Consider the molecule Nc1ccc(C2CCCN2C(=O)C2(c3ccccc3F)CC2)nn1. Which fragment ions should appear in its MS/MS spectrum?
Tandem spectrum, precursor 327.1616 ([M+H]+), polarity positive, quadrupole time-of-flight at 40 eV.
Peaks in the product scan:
MZ = 109.0458 115.0553 121.0768 131.0614 133.0457 133.0643 135.0611 146.0720 148.0877
Abund = 7 23 4 10 11 27 99 7 100
CCS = 173.9
